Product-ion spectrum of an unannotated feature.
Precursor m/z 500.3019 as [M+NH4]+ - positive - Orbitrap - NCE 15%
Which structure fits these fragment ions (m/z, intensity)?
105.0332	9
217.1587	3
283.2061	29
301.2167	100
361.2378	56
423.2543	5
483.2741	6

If [M+NH4]+ is correct, the neutral compound is 500.3019 - 18.0338 = 482.2681 Da.
Mass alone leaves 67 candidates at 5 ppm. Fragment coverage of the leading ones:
C30H34N4O2 -0.2 ppm, 100%
C20H32F2N10O2 +0.6 ppm, 100%
C22H38N6O4S +1.1 ppm, 100%
C29H38O6 +2.6 ppm, 100%
C23H31FN10O +3.0 ppm, 100%
Candidate C29H38O6 preferred (+2.6 ppm, RDBE 11); candidates such as C30H34N4O2 achieve the same coverage only with more heteroatom kinds.
Annotated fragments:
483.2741 C29H39O6+, loss of ammonia from the adduct (H3N)
423.2543 C27H35O4+, loss of C2H7NO2
361.2378 C22H33O4+, loss of C7H9NO2
301.2167 C20H29O2+, loss of C9H13NO4
283.2061 C20H27O+, loss of C9H15NO5
217.1587 C15H21O+, loss of C14H21NO5
105.0332 C7H5O+, loss of C22H37NO5; benzoyl
ID: CC(=O)OC1C(OC(=O)c2ccccc2)C2C(C)(C)CC(=O)CC2(C)C23CCC(C)(C2)C(O)CC13  FORMULA: C29H38O6
